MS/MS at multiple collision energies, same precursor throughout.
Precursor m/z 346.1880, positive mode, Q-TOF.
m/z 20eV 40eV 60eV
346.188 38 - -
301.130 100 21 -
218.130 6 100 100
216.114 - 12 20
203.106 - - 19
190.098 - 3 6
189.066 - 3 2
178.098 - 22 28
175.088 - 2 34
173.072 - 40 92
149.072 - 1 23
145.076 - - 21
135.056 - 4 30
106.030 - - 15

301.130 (C15H17N4O3+) is most intense at low collision energy but is overtaken by 218.130 (C12H16N3O+) at high collision energy.
So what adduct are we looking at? [M+H]+
Assign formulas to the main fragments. 301.130 C15H17N4O3+, 218.130 C12H16N3O+, 216.114 C12H14N3O+, 178.098 C9H12N3O+, 175.088 C10H11N2O+, 173.072 C10H9N2O+, 149.072 C8H9N2O+, 145.076 C9H9N2+
Best-fit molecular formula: C17H23N5O3
What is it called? 6-[(3R,4R)-3-[(1-ethyl-1H-pyrazol-4-yl)oxy]-4-hydroxypyrrolidin-1-yl]-N,N-dimethylpyridine-3-carboxamide
Compound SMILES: CCn1cc(OC2CN(c3ccc(C(=O)N(C)C)cn3)CC2O)cn1
